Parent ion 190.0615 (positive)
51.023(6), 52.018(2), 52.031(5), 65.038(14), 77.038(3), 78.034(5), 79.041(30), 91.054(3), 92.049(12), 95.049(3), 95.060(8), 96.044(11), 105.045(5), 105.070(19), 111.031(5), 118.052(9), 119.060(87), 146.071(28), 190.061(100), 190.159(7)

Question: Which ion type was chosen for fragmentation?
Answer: [M+H]+
Question: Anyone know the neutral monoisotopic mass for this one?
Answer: 189.0538
Question: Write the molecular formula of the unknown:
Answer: C9H7N3O2
Question: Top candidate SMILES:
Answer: O=C(O)c1ccn(-c2ccncc2)n1
Question: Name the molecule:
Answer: 1-(pyridin-4-yl)-1H-pyrazole-3-carboxylic acid
Question: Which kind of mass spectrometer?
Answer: Orbitrap ID-X, MSn scans merged into one pseudo-MS2
Question: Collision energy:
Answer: NCE 20/40/45/60 merged
